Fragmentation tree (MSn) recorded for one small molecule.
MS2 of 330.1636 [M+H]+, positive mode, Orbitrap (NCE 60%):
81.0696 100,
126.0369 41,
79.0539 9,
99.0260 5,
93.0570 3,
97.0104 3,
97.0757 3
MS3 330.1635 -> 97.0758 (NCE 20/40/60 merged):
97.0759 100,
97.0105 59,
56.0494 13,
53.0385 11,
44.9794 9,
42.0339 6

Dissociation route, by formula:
C18H24N3OS+ -(C13H15NOS)-> C5H9N2+
formula: C18H23N3OS
smiles: c1(C(CNC(=O)C2CC=CCC2)n2nc(C)cc2C)cccs1
